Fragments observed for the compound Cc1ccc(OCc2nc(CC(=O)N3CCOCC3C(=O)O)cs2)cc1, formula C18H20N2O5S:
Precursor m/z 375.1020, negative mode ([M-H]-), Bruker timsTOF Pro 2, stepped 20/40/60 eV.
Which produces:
107.0495 33 C7H7O-
130.0507 100 C5H8NO3-
136.9939 7 C6H3NOS-
177.0370 3
184.0765 4
218.0652 21 C12H12NOS-
224.0625 6
229.0200 3
244.0433 23 C13H10NO2S-
262.0533 15
331.1112 13 C17H19N2O3S-
375.1007 16 C18H19N2O5S-
